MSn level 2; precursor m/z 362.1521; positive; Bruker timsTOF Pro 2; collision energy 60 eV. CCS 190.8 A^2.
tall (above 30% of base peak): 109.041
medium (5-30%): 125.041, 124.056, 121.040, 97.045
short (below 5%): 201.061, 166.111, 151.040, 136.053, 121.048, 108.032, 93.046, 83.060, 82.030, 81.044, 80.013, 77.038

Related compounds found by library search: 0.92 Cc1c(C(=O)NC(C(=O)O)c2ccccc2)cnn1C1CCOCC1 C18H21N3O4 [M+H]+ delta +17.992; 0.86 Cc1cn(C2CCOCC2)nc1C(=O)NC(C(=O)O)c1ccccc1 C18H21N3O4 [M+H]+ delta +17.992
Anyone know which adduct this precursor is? [M+H]+
Chemical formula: C18H20FN3O4
Annotated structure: Cc1c(C(=O)NC(C(=O)O)c2ccccc2F)cnn1C1CCOCC1
What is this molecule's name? 2-(2-fluorophenyl)-2-{[5-methyl-1-(oxan-4-yl)-1H-pyrazol-4-yl]formamido}acetic acid
